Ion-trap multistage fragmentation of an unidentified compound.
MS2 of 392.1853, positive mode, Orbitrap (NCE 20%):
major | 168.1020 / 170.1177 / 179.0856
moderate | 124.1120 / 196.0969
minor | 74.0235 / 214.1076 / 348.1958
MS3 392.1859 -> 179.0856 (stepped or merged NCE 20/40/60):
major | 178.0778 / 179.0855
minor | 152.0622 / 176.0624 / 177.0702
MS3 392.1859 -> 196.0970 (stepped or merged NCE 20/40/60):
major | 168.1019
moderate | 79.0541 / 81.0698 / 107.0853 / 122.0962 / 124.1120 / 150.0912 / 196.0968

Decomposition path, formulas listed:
C24H26NO4+ -(C10H15NO4)-> C14H11+
C24H26NO4+ -(C14H12O)-> C10H14NO3+
Q: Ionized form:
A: [M+H]+
Q: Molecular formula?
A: C24H25NO4
Q: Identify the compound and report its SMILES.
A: O=C(O)C1CC2CCCCC2N1C(=O)OCC1c2ccccc2-c2ccccc21
